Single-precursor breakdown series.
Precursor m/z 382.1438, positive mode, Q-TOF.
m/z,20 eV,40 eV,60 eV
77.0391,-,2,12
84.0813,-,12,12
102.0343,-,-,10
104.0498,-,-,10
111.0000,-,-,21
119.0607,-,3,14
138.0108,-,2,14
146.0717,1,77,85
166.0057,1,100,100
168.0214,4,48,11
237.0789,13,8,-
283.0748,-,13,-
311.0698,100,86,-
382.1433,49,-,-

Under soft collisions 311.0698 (C16H12ClN4O+) leads; under hard collisions 166.0057 (C8H5ClNO+) leads.
1. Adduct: [M+H]+
2. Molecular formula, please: C20H20ClN5O
3. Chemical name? 4-chloro-N-[(1-phenyl-1H-1,2,4-triazol-5-yl)methyl]-2-(pyrrolidine-1-carbonyl)aniline
4. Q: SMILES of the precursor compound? O=C(c1cc(Cl)ccc1NCc1ncnn1-c1ccccc1)N1CCCC1
